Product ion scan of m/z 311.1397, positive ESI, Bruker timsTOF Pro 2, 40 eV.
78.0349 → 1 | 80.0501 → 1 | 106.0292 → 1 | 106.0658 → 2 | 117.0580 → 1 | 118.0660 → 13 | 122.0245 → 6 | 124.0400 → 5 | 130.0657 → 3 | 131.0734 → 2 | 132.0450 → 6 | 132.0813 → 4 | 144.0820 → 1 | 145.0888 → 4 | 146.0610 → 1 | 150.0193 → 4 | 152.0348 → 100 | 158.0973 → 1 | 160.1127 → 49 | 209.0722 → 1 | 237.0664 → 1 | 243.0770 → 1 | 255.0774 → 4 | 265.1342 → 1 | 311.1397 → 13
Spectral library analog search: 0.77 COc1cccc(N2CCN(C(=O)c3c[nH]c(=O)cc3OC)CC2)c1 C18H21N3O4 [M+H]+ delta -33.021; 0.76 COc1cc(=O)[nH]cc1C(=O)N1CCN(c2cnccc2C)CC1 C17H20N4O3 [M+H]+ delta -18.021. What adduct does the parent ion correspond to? [M+H]+. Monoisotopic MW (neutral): 310.1317. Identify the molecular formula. C18H18N2O3. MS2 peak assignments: 160.1127 C11H14N+, 152.0348 C7H6NO3+, 118.0660 C8H8N+. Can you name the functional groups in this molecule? carboxylic acid, amide, benzene ring, pyridine. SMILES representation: C1CCCN(C(=O)c2cncc(C(=O)O)c2)c2ccccc2C1.
